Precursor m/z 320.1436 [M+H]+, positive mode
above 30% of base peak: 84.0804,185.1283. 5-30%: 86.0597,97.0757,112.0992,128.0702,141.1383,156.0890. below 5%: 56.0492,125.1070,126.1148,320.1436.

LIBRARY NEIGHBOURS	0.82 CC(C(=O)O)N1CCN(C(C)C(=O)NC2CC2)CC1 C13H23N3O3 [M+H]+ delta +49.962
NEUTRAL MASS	319.1354
FORMULA	C16H21N3O2S
PRECURSOR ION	C16H22N3O2S+
SMILES	c1cccc2sc(C(C)N3CCN(CCC(=O)O)CC3)nc12
INSTRUMENT	Orbitrap ID-X
COLLISION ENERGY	NCE 20/30/60 merged
